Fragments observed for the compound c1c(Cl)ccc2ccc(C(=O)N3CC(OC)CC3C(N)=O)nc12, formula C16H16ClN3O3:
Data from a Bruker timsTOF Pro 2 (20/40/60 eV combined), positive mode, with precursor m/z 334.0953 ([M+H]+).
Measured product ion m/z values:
> 289.074 56 (C15H14ClN2O2+)
> 190.006 6 (C10H5ClNO+)
> 162.011 100 (C9H5ClN+)
> 127.042 6 (C9H5N+)
> 126.034 4 (C9H4N+)
CCS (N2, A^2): 173.0
